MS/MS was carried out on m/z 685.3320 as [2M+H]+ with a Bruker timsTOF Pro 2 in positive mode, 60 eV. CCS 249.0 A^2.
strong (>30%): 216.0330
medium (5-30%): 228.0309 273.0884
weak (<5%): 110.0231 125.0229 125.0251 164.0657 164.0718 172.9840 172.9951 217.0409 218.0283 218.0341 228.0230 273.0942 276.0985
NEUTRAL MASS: 342.1613
FORMULA: C16H26N2O4S
FRAGMENTS: 228.0309 C9H10NO4S+, 216.0330 C8H10NO4S+
GROUPS: amide, sulfonamide, furan
SMILES: Cc1oc(C(=O)N(C2CC2)C(C)C(C)C)cc1S(=O)(=O)N(C)C
NAME: N-cyclopropyl-4-(dimethylsulfamoyl)-5-methyl-N-(3-methylbutan-2-yl)furan-2-carboxamide
